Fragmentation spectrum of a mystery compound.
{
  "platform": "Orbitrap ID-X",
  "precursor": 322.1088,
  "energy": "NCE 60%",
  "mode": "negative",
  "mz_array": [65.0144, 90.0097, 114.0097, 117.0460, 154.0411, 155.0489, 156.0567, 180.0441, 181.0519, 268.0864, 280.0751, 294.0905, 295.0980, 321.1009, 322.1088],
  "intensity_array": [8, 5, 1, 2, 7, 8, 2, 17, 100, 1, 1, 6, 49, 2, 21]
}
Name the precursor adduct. [M-H]-. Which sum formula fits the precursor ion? C20H12N5-. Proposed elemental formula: C20H13N5. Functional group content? aniline nitrogen; nitrile; benzene ring; pyridine; imidazole. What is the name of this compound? iFSP1. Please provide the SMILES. Cc1ccc(-c2c(C#N)c(N)n3c(nc4ccccc43)c2C#N)cc1.
